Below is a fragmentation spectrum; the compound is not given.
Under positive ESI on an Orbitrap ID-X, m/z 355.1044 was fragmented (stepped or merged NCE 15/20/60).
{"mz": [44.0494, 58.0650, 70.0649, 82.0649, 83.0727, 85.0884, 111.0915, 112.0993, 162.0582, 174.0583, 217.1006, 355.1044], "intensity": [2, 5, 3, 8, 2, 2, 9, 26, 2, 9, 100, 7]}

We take [M+H]+, so the intact neutral weighs 355.1044 - 1.0073 = 354.0971 Da.
5 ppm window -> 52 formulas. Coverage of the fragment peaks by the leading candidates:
C12H17F3N4O3S -0.6 ppm, 100%
C23H12F2N2 +0.8 ppm, 100%
C14H15FN4O6 -1.2 ppm, 100%
Product-ion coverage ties C12H17F3N4O3S with C23H12F2N2; formula assigned as C12H17F3N4O3S (-0.6 ppm, RDBE 5).
Breaking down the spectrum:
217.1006 C9H17N2O2S+, loss of C3HF3N2O
174.0583 C7H12NO2S+, loss of C5H6F3N3O
112.0993 C6H12N2+, loss of C6H6F3N2O3S
111.0915 C6H11N2+, loss of C6H7F3N2O3S
82.0649 C5H8N+, loss of C7H10F3N3O3S
70.0649 C4H8N+, loss of C8H10F3N3O3S
58.0650 C3H8N+, loss of C9H10F3N3O3S
Structural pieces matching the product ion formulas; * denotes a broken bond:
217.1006 *CN1CCCN(S(=O)(=O)C2CC2)CC1
112.0993 *CN1CCCN(*)CC1
111.0915 *CN1CCCN(*)CC1
These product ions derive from O=S(=O)(C1CC1)N1CCCN(Cc2nnc(C(F)(F)F)o2)CC1, molecular formula C12H17F3N4O3S.
